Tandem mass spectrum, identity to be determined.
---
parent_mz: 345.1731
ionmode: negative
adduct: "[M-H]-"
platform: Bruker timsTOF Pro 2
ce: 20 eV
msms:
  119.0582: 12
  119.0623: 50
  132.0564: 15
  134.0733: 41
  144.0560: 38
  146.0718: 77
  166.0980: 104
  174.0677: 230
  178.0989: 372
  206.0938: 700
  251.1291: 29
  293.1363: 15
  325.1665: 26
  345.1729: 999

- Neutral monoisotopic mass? 346.1805
- How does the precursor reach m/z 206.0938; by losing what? C8H10FN
- MolecularFormula: C18H23FN4O2
- double_bond_equivalents: 9
- Substructures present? amide; methoxy; tertiary amine; benzene ring; pyrrolidine; imidazole; aryl fluoride
- What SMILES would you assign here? c1c[nH]c(C2CC(OC)CN2CC(=O)N(C)Cc2ccccc2F)n1
